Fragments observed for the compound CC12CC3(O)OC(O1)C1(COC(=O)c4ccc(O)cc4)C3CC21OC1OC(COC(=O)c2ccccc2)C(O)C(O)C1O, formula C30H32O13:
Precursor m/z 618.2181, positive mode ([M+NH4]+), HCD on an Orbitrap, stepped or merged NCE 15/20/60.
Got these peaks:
M/Z,int,Ion
69.034,72,C4H5O+
79.054,80,C6H7+
81.034,135,C5H5O+
81.070,54,
95.049,81,C6H7O+
97.029,57,C5H5O2+
105.034,721,C7H5O+
105.070,68,C8H9+
109.029,69,C6H5O2+
123.044,60,C7H7O2+
151.076,132,C9H11O2+
179.070,1000,C10H11O3+
249.076,349,C13H13O5+
267.086,656,C13H15O6+
317.101,97,C17H17O6+
427.139,67,C23H23O8+
